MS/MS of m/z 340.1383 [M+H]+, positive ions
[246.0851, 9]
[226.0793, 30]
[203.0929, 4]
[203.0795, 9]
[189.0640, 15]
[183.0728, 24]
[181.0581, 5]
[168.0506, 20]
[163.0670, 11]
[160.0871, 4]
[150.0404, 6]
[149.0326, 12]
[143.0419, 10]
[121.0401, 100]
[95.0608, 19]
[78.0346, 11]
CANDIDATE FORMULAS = C15H16F3N5O (+1.0 ppm), C18H15F2N5 (+4.3 ppm), C17H25NO2S2 (-4.9 ppm), C8H21F3N5O4P (+8.0 ppm); 51 CHNOPSFCl formulas within 10 ppm
FORMULA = C15H16F3N5O
FRAGMENTS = 226.0793 C10H10F2N3O+, 183.0728 C9H9F2N2+, 121.0401 C6H5N2O+
SMILES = O=C(NCC1CCc2nc(C(F)(F)F)cn2C1)Nc1cccnc1
INSTRUMENT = Bruker timsTOF Pro 2
COLLISION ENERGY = 60 eV
CCS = 170.7
